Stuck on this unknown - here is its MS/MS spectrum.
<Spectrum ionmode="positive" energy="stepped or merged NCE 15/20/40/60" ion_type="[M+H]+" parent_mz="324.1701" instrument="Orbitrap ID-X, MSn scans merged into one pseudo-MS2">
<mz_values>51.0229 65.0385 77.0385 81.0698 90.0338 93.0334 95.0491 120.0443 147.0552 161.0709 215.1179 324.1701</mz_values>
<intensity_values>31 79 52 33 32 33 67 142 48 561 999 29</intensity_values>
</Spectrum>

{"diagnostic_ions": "77.0385 = phenyl", "formula": "C19H21N3O2", "smiles": "Cc1cc(OCC2CCCN(c3nc4ccccc4o3)C2)ccn1"}
